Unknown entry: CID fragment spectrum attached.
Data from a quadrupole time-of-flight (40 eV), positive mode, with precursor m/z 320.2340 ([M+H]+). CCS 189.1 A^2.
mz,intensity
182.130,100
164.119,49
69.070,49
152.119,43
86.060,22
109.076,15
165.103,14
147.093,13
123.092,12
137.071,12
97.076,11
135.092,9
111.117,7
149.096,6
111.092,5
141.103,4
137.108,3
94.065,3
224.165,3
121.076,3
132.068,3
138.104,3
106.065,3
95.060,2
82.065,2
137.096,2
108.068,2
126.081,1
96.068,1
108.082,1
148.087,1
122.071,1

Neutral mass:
319.2260
What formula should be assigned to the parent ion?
C18H30N3O2+
What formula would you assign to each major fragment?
182.130 C9H16N3O+, 165.103 C9H13N2O+, 164.119 C9H14N3+, 152.119 C8H14N3+, 147.093 C9H11N2+, 109.076 C6H9N2+, 86.060 C4H8NO+, 69.070 C5H9+
What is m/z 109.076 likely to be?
C6H9N2+
To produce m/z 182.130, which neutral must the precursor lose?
C9H14O
Which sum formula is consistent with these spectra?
C18H29N3O2
RDBE:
6
Groups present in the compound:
amide; pyrazole
Structure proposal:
Cc1nn(C)cc1C1OCCC1NC(=O)C1CC(C(C)(C)C)C1
